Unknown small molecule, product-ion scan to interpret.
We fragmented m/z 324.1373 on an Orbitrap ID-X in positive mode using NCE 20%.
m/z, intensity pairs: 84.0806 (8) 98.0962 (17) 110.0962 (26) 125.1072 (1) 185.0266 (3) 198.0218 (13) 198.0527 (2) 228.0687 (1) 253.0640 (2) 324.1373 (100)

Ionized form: [M+H]+. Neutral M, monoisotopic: 323.1304. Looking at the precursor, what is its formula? C15H22N3O3S+. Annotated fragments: 198.0218 C8H8NO3S+; 110.0962 C7H12N+; 98.0962 C6H12N+; 84.0806 C5H10N+. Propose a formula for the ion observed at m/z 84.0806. C5H10N+. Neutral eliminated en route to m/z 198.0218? C7H14N2. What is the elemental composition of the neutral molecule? C15H21N3O3S. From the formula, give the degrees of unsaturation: 7. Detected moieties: amide, tertiary amine, sulfonamide, benzene ring, pyrrolidine. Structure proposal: CC(=O)Nc1ccc(S(=O)(=O)N2CC(N3CCCC3)C2)cc1.
